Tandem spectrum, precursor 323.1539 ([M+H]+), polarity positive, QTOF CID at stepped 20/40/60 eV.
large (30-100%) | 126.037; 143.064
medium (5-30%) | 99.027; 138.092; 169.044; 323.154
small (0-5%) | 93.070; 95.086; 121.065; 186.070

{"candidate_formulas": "C15H22N4O2S (+0.9 ppm), C22H23Cl (-6.8 ppm), C11H22N4O7 (-6.9 ppm), C12H26N4O2S2 (-9.6 ppm); 38 CHNOPSFCl formulas within 10 ppm", "formula": "C15H22N4O2S", "smiles": "CCc1cnc(CNC(=O)NC23CCCCC2NC(=O)C3)s1"}
